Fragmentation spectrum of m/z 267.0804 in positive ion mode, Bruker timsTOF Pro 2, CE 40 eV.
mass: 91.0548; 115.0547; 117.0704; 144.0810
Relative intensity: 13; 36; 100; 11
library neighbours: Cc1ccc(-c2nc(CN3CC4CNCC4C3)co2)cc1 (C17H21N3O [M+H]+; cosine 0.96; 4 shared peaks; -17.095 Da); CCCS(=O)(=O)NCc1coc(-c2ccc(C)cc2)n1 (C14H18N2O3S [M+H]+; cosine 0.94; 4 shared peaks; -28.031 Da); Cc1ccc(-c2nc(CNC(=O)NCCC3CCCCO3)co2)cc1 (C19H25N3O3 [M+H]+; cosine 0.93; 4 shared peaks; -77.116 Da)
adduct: [M+H]+
formula: C12H14N2O3S
fragments: 144.0810 C10H10N+; 91.0548 C7H7+
groups: sulfonamide; benzene ring
smiles: Cc1ccc(-c2nc(CNS(C)(=O)=O)co2)cc1
name: N-{[2-(4-methylphenyl)-1,3-oxazol-4-yl]methyl}methanesulfonamide
